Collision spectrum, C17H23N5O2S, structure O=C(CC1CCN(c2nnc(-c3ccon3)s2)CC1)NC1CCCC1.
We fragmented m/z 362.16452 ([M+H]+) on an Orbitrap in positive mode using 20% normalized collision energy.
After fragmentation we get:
peak_mz | Abund
:--- | :---
277.07550 | 13
362.16394 | 100
